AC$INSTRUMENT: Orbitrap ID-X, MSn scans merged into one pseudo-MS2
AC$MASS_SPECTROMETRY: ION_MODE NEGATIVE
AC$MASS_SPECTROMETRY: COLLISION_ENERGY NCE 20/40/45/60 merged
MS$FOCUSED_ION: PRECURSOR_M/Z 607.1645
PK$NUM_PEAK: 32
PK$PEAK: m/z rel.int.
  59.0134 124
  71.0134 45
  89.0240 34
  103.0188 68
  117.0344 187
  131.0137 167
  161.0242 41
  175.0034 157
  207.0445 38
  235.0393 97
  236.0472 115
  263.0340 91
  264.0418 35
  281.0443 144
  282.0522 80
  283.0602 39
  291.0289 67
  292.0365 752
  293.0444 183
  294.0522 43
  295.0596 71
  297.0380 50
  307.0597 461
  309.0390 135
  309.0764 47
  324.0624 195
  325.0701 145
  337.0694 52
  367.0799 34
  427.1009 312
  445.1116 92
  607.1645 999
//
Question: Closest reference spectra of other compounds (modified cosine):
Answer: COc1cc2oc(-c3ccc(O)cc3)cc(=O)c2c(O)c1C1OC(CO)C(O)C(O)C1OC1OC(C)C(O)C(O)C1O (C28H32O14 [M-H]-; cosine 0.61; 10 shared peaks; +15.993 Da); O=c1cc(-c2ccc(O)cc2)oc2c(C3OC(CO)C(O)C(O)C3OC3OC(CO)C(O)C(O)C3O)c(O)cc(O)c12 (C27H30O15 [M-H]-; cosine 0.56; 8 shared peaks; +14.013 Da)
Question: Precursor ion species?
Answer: [M-H]-
Question: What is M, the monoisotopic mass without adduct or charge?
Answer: 608.1741
Question: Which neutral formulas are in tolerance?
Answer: C16H36Cl2F2N8O8S (-0.7 ppm), C22H39Cl2F5N2O3S2 (+3.0 ppm), C28H32O15 (-3.9 ppm), C34H24N8O2S (-4.1 ppm), C38H25FN2O5 (-4.9 ppm); 468 CHNOPSFCl formulas within 5 ppm
Question: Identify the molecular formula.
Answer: C28H32O15
Question: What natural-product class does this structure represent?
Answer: Shikimates and Phenylpropanoids / Flavonoids
Question: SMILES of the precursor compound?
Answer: COc1cc2oc(-c3ccc(O)cc3)cc(=O)c2c(O)c1C1OC(CO)C(O)C(O)C1OC1OC(CO)C(O)C(O)C1O
Question: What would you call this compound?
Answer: Spinosin
Question: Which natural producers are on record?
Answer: Ziziphus jujuba, Ziziphus spina-christi
